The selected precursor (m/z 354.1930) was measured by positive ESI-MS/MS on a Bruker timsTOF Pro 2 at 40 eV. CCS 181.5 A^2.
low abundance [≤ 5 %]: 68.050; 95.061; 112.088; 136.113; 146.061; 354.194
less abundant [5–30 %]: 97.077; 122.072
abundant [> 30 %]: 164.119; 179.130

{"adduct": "[M+H]+", "candidate_formulas": "C19H23N5O2 (+1.6 ppm), C15H28FNO7 (+2.1 ppm), C17H28N3O3P (-3.1 ppm), C11H27N7O4S (+3.4 ppm), C18H28ClN3O2 (-3.6 ppm); 35 CHNOPSFCl formulas within 10 ppm", "formula": "C19H23N5O2", "smiles": "CC(C)c1nc2n(n1)CCCC2NC(=O)COc1ccc(CC#N)cc1", "name": "2-[4-(cyanomethyl)phenoxy]-N-[2-(propan-2-yl)-5H,6H,7H,8H-[1,2,4]triazolo[1,5-a]pyridin-8-yl]acetamide"}
